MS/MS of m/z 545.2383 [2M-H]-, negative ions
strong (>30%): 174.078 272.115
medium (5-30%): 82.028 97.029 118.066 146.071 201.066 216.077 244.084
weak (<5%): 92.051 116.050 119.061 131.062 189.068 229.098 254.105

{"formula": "C13H15N5O2", "fragments": "272.115 C13H14N5O2-; 244.084 C11H10N5O2-; 174.078 C8H8N5-; 118.066 C8H8N-; 97.029 C5H5O2-", "rdbe": "9", "smiles": "O=C(Nc1ccc(Cc2nnn[nH]2)cc1)C1(O)CCC1", "name": "1-hydroxy-N-{4-[(1H-1,2,3,4-tetrazol-5-yl)methyl]phenyl}cyclobutane-1-carboxamide", "instrument": "Bruker timsTOF Pro 2", "collision_energy": "60 eV", "ccs": "219.9"}
